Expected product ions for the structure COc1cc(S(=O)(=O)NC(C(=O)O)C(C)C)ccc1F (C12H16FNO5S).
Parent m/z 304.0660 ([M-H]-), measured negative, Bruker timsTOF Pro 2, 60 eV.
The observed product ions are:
large [above 30% of base peak] | 110.017
medium [5-30%] | 188.990 125.041 125.029 90.011 89.003
small [below 5%] | 126.013 98.017
